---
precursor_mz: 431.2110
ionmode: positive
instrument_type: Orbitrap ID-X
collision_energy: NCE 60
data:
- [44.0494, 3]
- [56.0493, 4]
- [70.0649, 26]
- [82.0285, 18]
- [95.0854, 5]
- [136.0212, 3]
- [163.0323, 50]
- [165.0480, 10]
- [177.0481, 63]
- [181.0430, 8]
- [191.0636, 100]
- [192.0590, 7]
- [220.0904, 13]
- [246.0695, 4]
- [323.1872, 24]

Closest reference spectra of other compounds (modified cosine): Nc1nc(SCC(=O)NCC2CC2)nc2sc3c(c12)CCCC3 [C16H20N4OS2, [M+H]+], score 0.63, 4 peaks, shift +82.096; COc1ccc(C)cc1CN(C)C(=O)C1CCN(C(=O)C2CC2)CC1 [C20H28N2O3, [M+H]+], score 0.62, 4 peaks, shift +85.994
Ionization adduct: [M+H]+
MolecularFormula: C22H30N4O3S
Formula, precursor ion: C22H31N4O3S+
Report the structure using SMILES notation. CCOC(=O)C1CCC(CNC(=O)N2CCCn3nc(-c4cccs4)cc3C2)CC1
